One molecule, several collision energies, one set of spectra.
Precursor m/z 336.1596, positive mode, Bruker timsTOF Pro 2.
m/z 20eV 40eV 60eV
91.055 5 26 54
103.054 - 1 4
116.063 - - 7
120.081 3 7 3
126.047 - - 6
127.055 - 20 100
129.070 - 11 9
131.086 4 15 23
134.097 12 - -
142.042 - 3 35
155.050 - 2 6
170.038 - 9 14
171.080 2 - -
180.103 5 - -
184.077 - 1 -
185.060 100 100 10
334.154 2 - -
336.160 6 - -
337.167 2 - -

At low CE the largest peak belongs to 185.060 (C12H9O2+); by high CE, 127.055 (C10H7+) is largest.
1. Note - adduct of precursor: [M+H]+
2. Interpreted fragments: 185.060 C12H9O2+, 170.038 C11H6O2+, 142.042 C10H6O+, 134.097 C9H12N+, 131.086 C10H11+, 129.070 C10H9+, 127.055 C10H7+, 91.055 C7H7+
3. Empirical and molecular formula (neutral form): C21H21NO3
4. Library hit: N-benzyl-N-(2-hydroxyethyl)-3-methoxynaphthalene-2-carboxamide
5. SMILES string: COc1cc2ccccc2cc1C(=O)N(CCO)Cc1ccccc1
